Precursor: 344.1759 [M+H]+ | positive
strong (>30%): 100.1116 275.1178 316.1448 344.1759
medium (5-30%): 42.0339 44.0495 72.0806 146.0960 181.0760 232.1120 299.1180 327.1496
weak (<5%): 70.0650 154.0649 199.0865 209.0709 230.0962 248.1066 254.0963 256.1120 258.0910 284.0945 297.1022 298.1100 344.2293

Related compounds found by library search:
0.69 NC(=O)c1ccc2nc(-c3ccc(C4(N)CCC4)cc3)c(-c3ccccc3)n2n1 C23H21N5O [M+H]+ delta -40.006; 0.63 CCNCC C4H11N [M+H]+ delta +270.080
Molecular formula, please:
C22H21N3O
Assigned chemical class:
Pyridines and derivatives / Phenylpyridines
Q: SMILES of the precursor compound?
NC(=O)c1cnc(-c2ccc(C3(N)CCC3)cc2)c(-c2ccccc2)c1
Name:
AZD-26
Which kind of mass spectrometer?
Orbitrap ID-X
Collision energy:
NCE 20/30/60 merged
